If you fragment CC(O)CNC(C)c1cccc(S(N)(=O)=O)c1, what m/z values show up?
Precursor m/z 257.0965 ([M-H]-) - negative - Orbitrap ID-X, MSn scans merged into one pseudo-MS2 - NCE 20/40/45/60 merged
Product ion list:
Abundant [over 30%]: 79.9810	156.0124	182.0281	257.0966
Less abundant [5 to 30%]: 61.9704	78.9733	92.0506	118.0663	197.0391
Low abundance [up to 5%]: 63.9623	93.0346	133.0772	183.0231	183.0361	184.0440
